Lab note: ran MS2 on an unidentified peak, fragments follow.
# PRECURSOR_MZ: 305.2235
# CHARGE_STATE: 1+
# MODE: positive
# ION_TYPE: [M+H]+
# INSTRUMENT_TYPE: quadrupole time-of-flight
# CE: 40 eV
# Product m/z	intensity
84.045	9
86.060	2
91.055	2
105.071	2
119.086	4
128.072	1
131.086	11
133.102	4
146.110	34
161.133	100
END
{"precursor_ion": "C18H29N2O2+", "fragments": "161.133 C12H17+; 146.110 C11H14+; 131.086 C10H11+", "formula": "C18H28N2O2", "rdbe": "6", "smiles": "C1COC(CC(=O)NC(C)c2ccc(C(C)(C)C)cc2)CN1"}
